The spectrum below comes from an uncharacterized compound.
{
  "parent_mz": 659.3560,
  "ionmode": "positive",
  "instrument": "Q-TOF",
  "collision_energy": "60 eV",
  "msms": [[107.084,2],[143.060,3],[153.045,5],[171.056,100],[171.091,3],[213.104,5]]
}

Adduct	[2M+H]+
Neutral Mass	329.1739
Fragments	213.104 C13H13N2O+, 171.056 C10H7N2O+, 153.045 C10H5N2+
Formula	C18H23N3O3
Rdbe	9
Groups	amide, benzene ring, morpholine, pyrazole
Smiles	CC(C)OCC1CN(C(=O)c2ccccc2-c2cn[nH]c2)CCO1
